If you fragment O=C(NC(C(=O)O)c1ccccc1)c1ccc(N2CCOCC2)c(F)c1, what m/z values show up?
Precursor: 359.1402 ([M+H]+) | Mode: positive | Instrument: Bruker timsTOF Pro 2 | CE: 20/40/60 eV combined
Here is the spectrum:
[359.1404, 100]|[164.0507, 23]|[91.0543, 20]|[269.1093, 18]|[137.0637, 17]|[271.1248, 16]|[181.0797, 12]|[138.0716, 10]|[208.0772, 10]|[315.1150, 6]|[132.0445, 6]|[136.0559, 6]|[313.1346, 6]|[109.0449, 5]|[135.0456, 5]|[225.1036, 4]
Collision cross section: 195.3
